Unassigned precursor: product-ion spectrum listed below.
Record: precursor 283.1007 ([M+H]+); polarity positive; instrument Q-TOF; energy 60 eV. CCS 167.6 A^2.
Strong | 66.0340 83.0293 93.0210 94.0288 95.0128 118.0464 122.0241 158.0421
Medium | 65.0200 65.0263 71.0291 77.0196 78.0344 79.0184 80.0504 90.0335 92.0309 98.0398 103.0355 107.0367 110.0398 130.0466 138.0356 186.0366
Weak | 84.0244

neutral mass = 282.0928
precursor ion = C12H13F2N4O2+
fragments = 186.0366 C8H6F2NO2+; 158.0421 C7H6F2NO+; 130.0466 C6H6F2N+; 122.0241 C6H4NO2+; 110.0398 C6H5FN+; 94.0288 C5H4NO+; 66.0340 C4H4N+; 65.0200 C2H3F2+
formula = C12H12F2N4O2
rdbe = 8
groups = amide; pyridine; imidazole
smiles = N(C(=O)c1ccc(OCC(F)F)nc1)c1ncc(C)[nH]1
